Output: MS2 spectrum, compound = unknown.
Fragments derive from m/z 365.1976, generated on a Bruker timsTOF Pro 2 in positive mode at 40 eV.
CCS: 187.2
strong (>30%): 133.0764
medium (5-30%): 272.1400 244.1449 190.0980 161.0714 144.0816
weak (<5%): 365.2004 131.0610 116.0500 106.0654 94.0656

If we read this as [M+H]+, the neutral should be 365.1976 - 1.0073 = 364.1903 Da.
Accurate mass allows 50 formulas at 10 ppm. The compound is C21H24N4O2 (+1.1 ppm, 12 rings plus double bonds).
Fragment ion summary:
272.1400 C15H18N3O2+, loss of C6H7N
244.1449 C14H18N3O+, loss of C7H7NO
161.0714 C9H9N2O+, loss of C12H16N2O
144.0816 C10H10N+, loss of C11H15N3O2
133.0764 C8H9N2+, loss of C13H16N2O2
Result: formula C21H24N4O2, SMILES O=C(Nc1ccccc1)C1CCN(C(=O)c2ccc3c(n2)CNCC3)CC1
